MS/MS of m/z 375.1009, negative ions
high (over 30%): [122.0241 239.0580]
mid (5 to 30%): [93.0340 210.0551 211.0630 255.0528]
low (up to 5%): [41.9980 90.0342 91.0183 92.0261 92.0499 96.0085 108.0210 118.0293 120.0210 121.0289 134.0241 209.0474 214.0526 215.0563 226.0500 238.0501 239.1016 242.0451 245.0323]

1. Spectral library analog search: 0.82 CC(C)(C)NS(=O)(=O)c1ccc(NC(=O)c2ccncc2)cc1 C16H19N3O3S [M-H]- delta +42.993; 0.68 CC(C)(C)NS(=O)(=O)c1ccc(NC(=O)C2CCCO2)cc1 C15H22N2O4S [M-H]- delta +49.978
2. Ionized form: [M-H]-
3. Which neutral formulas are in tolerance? C17H23F2O3PS (+2.2 ppm), C14H13F5N6O (+2.9 ppm), C18H20N2O5S (-3.0 ppm), C17H18FN4O3P (-5.0 ppm); 71 CHNOPSFCl formulas within 5 ppm
4. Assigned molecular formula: C18H20N2O5S
5. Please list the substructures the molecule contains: amide; sulfonamide; benzene ring
6. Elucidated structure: O=S(=O)(c1ccc(NC(=O)c2ccc3c(c2)OCO3)cc1)N(CC)CC
7. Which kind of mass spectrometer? Orbitrap ID-X
8. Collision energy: 60% (normalized)
